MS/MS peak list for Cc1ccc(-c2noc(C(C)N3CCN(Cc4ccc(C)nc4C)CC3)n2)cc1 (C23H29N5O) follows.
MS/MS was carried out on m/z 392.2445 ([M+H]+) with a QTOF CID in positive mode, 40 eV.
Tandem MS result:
77.039 2
107.073 4
113.108 6
120.081 100
122.097 19
232.182 13
Ion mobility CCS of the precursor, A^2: 204.9
